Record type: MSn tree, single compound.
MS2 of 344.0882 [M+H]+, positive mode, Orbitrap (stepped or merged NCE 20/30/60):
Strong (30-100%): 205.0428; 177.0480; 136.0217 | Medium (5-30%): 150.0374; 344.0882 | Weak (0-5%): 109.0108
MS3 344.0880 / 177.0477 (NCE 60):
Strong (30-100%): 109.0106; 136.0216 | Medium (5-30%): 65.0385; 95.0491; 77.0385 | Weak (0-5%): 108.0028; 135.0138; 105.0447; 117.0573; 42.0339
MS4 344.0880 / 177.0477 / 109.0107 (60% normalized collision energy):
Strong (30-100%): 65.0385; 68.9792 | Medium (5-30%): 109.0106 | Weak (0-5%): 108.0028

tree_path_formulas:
C17H18N3OS2+, minus C8H9NOS gives C9H9N2S+, minus C3H4N2 gives C6H5S+
1. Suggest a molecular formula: C17H17N3OS2
2. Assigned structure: CSc1ccccc1NC(=O)CN(C)c1nc2ccccc2s1
